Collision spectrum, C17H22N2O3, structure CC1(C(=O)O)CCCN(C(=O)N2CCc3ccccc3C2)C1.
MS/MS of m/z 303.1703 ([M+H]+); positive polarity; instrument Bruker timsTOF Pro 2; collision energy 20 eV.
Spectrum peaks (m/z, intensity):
98.097 18 C6H12N+
124.076 2 C7H10NO+
126.092 13 C7H12NO+
134.097 11 C9H12N+
142.066 6 C10H8N+
142.087 14 C7H12NO2+
160.076 100 C10H10NO+
170.082 5 C8H12NO3+
257.166 13 C16H21N2O+
285.161 71 C17H21N2O2+
303.171 86 C17H23N2O3+
CCS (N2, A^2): 170.2
